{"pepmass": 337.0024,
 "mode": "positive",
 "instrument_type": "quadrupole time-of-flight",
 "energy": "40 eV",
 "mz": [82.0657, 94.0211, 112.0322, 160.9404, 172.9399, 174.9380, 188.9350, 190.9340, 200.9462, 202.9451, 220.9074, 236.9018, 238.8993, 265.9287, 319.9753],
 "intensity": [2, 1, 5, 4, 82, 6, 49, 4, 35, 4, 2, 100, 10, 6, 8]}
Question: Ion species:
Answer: [M+H]+
Question: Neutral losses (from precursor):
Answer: H3N (ammonia) to 319.9753
Question: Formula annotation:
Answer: C11H14BrFN2O2S
Question: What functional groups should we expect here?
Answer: primary amine, sulfonamide, benzene ring, piperidine, aryl fluoride, aryl bromide
Question: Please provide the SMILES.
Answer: NC1CCCN(S(=O)(=O)c2ccc(F)cc2Br)C1
